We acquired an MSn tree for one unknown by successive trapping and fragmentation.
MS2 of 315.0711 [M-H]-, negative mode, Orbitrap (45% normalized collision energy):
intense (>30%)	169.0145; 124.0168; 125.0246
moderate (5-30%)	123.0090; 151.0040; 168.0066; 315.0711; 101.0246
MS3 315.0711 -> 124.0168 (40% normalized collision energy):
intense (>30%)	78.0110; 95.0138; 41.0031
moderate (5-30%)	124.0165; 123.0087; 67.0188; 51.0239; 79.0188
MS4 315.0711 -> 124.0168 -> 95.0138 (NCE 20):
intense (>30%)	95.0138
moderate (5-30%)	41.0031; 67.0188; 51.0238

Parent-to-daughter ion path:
C13H15O9- -(C7H11O6)-> C6H4O3- -(CHO)-> C5H3O2-
FORMULA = C13H16O9
CLASS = Benzene and substituted derivatives / Benzoic acids and derivatives
SMILES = c1c(C(=O)OC2COC(CO)C(O)C2O)cc(O)c(O)c1O
NAME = Ginnalin C
MAIN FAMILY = Sapindaceae
